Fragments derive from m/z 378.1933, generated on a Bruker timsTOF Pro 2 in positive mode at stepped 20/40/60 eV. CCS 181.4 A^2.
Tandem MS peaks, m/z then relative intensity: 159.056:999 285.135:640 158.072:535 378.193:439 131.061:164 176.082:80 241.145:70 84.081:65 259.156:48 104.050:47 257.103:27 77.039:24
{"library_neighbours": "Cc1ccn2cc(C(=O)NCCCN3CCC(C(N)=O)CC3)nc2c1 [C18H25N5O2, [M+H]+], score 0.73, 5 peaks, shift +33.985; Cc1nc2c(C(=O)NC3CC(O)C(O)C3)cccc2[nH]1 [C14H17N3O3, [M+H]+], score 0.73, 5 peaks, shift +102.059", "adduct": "[M+H]+", "formula": "C21H23N5O2", "fragments": "285.135 C15H17N4O2+; 176.082 C9H10N3O+; 159.056 C9H7N2O+; 158.072 C9H8N3+; 131.061 C8H7N2+", "smiles": "Cc1ccn2cc(C(=O)NC3CCN(C(=O)Nc4ccccc4)CC3)nc2c1", "name": "4-{7-methylimidazo[1,2-a]pyridine-2-amido}-N-phenylpiperidine-1-carboxamide"}
